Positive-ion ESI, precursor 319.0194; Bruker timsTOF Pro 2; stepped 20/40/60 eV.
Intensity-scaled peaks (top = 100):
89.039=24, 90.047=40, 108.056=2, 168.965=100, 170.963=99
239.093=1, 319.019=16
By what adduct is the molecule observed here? [M+H]+
Composition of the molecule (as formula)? C13H11BrN4O
Top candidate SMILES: c1(Br)ccccc1Cn1cnc2c(cnn2C)c1=O
